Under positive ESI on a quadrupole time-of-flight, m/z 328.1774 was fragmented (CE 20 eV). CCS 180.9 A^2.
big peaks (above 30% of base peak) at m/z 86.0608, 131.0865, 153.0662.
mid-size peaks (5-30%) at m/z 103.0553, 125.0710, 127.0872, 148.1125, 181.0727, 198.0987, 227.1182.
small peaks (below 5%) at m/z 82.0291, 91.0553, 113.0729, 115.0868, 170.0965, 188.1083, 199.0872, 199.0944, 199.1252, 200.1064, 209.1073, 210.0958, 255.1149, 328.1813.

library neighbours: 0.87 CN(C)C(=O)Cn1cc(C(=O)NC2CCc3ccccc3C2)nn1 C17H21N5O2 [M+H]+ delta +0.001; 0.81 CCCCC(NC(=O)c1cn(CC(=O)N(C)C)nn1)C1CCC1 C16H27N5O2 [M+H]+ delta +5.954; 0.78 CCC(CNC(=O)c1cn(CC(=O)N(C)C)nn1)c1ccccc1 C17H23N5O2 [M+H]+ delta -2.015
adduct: [M+H]+
candidate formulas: C12H24F3N5S (-1.0 ppm), C17H21N5O2 (+1.8 ppm), C12H19F2N9 (-9.2 ppm); 30 CHNOPSFCl formulas within 10 ppm
formula: C17H21N5O2
fragments: 198.0987 C7H12N5O2+, 181.0727 C7H9N4O2+, 148.1125 C10H14N+, 131.0865 C10H11+, 103.0553 C8H7+, 86.0608 C4H8NO+
groups: amide; benzene ring
smiles: CN(C)C(=O)Cn1cc(C(=O)NCC2(c3ccccc3)CC2)nn1
